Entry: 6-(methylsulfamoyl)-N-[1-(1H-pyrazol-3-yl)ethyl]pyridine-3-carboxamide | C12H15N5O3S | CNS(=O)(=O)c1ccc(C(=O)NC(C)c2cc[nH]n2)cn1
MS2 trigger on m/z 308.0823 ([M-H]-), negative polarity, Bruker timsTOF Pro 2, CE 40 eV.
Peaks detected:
strong (>30%): 107.061
medium (5-30%): 171.022 93.996 150.066 93.045
weak (<5%): 64.970 214.032
CCS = 171.2
